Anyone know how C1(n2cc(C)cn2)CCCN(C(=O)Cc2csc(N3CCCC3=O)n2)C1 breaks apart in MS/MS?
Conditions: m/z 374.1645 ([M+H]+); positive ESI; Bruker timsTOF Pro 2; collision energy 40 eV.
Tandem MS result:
84.082 20
153.049 3
166.135 4
181.044 28
209.039 100
Collision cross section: 186.6
